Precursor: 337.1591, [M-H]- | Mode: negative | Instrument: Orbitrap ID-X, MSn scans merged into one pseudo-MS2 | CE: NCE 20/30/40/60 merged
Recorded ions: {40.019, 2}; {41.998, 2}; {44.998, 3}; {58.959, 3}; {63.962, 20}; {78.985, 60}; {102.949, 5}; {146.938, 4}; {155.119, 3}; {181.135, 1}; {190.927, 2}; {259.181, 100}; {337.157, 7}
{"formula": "C17H26N2O3S", "smiles": "O=C(CN(C1CCCCC1)S(C)(=O)=O)NC(C)c1ccccc1"}
